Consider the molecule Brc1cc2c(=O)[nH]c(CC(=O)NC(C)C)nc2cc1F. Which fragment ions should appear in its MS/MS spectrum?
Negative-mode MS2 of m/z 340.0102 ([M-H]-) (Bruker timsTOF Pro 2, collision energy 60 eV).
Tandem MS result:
78.9195 ... 1000 [Br-]; 112.0083 ... 44; 113.9972 ... 27; 132.0135 ... 101 [C7HFN2-]; 147.0368 ... 138 [C8H4FN2-]; 175.0317 ... 177 [C9H4FN2O-]; 176.0383 ... 134; 254.9595 ... 123 [C9H5BrFN2O-]
CCS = 167.7
